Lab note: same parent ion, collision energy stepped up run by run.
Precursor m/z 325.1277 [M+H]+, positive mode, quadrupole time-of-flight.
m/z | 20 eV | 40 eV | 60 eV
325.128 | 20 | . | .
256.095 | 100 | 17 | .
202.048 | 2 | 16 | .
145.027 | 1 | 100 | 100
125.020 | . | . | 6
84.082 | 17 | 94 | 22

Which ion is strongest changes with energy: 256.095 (C13H13F3NO+) at the low end, 145.027 (C7H4F3+) at the high end.
Fragments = 256.095 C13H13F3NO+; 202.048 C9H7F3NO+; 145.027 C7H4F3+; 84.082 C5H10N+
Formula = C15H15F3N4O
Smiles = O=C(Cc1cc(F)c(F)cc1F)N1CCC(n2ccnn2)CC1
Name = 1-[4-(1H-1,2,3-triazol-1-yl)piperidin-1-yl]-2-(2,4,5-trifluorophenyl)ethan-1-one
